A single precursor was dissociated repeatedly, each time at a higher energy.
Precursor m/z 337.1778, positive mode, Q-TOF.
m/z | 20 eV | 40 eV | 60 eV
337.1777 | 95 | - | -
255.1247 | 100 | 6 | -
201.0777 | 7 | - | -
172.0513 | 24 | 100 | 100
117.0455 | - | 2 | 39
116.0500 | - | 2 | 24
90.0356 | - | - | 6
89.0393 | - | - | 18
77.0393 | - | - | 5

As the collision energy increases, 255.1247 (C14H15N4O+) gives way to 172.0513 (C9H6N3O+) as the dominant ion.
What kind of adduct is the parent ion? [M+H]+
What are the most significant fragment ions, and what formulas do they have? 255.1247 C14H15N4O+; 172.0513 C9H6N3O+; 117.0455 C7H5N2+; 116.0500 C8H6N+
Best-fit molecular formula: C18H20N6O
Tentative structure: Cc1cnn(C2CCCN(C(=O)c3cnn(-c4ccccc4)n3)C2)c1
